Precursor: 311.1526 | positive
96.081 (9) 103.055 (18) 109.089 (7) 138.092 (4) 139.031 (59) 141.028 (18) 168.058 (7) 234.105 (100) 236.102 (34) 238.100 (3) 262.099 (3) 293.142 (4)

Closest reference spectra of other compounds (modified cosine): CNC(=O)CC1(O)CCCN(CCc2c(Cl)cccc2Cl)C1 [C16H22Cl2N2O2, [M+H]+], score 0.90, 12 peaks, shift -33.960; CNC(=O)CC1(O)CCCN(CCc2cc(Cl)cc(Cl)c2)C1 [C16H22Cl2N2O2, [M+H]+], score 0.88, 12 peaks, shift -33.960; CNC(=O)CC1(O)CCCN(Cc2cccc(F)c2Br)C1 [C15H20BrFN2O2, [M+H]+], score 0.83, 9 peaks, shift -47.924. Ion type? [M+H]+. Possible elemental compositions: C11H20F2N4O4 (+0.2 ppm), C16H23ClN2O2 (+1.7 ppm), C15H23N2O3P (+2.2 ppm), C9H19F5N4O2 (+8.1 ppm), C13H27ClN2O2S (-9.2 ppm); 32 CHNOPSFCl formulas within 10 ppm. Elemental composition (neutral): C16H23ClN2O2. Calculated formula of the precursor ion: C16H24ClN2O2+. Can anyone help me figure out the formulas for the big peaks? 234.105 C14H17ClN+; 139.031 C8H8Cl+; 103.055 C8H7+. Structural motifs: amide; alcohol; tertiary amine; benzene ring; piperidine; aryl chloride. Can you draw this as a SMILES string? CNC(=O)CC1(O)CCCN(CCc2cccc(Cl)c2)C1. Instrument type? Bruker timsTOF Pro 2. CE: 40 eV. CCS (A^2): 169.3.
